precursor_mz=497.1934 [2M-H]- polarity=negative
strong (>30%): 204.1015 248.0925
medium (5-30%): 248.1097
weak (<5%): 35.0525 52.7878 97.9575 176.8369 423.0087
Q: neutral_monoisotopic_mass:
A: 249.1001
Q: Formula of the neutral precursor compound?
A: C13H15NO4
Q: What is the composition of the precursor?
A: C26H29N2O8-
Q: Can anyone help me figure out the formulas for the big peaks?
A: 248.0925 C13H14NO4-; 204.1015 C12H14NO2-
Q: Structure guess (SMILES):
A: Cc1ccc(NC(=O)C2CCOC2)cc1C(=O)O
Q: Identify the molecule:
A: 2-methyl-5-(oxolane-3-amido)benzoic acid
Q: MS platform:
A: Bruker timsTOF Pro 2
Q: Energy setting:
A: 20/40/60 eV combined
Q: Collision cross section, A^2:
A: 233.0
